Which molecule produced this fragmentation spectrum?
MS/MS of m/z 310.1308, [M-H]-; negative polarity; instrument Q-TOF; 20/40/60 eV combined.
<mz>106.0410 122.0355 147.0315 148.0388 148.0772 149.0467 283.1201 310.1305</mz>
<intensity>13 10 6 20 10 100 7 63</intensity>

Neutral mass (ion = [M-H]-): 310.1308 + 1.0073 = 311.1381 Da.
Mass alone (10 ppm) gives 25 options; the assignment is C16H17N5O2, error -0.5 ppm, RDBE 11.
The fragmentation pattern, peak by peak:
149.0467 C6H5N4O-, loss of C10H11NO
148.0772 C9H10NO-, loss of C7H6N4O
147.0315 C6H3N4O-, loss of C10H13NO
122.0355 C5H4N3O-, loss of C11H12N2O
106.0410 C5H4N3-, loss of C11H12N2O2
Putative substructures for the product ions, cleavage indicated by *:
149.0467 *Nc1ncnc2onc(C)c12
148.0772 *c1ccc(C(=O)NCC)cc1
147.0315 *Nc1ncnc2onc(C)c12
122.0355 *c1ncnc2onc(*)c12
The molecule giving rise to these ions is CCNC(=O)c1ccc(CNc2ncnc3onc(C)c23)cc1 (C16H17N5O2).
